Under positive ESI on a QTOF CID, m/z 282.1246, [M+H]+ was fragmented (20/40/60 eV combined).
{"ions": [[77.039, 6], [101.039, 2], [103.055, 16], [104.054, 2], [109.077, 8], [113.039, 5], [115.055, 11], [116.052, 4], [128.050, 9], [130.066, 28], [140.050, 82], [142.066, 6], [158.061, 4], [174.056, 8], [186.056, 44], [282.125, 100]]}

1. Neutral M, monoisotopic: 281.1164
2. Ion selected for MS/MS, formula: C16H16N3O2+
3. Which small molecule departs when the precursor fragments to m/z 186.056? C5H8N2
4. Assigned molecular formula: C16H15N3O2
5. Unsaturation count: 11
6. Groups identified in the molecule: carboxylic acid; benzene ring; pyridine; pyrazole
7. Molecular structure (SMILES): Cc1cc(C)n(Cc2cc(C(=O)O)c3ccccc3n2)n1
8. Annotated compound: 2-[(3,5-dimethyl-1H-pyrazol-1-yl)methyl]quinoline-4-carboxylic acid
